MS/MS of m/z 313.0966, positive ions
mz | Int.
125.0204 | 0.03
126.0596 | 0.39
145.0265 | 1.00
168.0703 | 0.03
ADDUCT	[M+H]+
NEUTRAL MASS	312.0886
FORMULA	C15H12F4N2O
PRECURSOR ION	C15H13F4N2O+
FRAGMENTS	168.0703 C8H9FN2O+, 145.0265 C7H4F3+
SMILES	CC(=O)Nc1cc(NCc2cc(F)c(F)cc2F)ccc1F
NAME	N-(2-fluoro-5-{[(2,4,5-trifluorophenyl)methyl]amino}phenyl)acetamide
INSTRUMENT	Bruker timsTOF Pro 2
COLLISION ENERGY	40 eV
CCS	166.1
